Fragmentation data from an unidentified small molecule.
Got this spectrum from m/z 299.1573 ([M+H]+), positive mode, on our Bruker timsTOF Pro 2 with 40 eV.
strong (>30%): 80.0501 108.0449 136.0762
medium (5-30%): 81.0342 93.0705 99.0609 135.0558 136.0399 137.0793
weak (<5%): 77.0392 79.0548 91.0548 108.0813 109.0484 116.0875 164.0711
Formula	C15H20F2N2O2
Rdbe	6
Smiles	CCOc1cccc(CC(=O)NC2CCCC(F)(F)C2)n1
